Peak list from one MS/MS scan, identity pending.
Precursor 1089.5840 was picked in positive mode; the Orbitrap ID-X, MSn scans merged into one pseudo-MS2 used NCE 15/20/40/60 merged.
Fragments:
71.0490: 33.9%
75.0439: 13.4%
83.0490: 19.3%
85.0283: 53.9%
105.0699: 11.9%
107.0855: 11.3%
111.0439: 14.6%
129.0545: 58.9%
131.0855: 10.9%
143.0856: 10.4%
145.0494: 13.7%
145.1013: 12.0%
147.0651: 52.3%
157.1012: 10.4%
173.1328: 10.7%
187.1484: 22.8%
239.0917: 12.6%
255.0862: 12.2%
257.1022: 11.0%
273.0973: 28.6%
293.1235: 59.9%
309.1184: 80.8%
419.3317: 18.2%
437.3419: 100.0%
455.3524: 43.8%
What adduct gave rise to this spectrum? [M+H]+
Neutral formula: C54H88O22
In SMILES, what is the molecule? OC1C(O)C(C)OC(OC2C(OC3CCC4(C)C(CCC5(C)C4C=CC46OCC7(CCC(C)(C)CC74)C(O)CC56C)C3(C)CO)OC(CO)C(O)C2OC2OC(CO)C(OC3OC(C)C(O)C(O)C3O)C(O)C2O)C1O
